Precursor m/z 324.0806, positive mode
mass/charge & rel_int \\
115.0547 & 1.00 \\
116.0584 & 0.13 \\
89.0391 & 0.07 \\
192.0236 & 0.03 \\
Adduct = [M+H]+
Formula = C17H13N3O2S
Precursor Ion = C17H14N3O2S+
Fragments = 115.0547 C9H7+
Groups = ester; benzene ring; pyrazole; thiazole; alkyne
Smiles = Cn1cc(-c2nc(C(=O)OCC#Cc3ccccc3)cs2)cn1
Instrument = Bruker timsTOF Pro 2
Collision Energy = stepped 20/40/60 eV
Ccs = 177.2
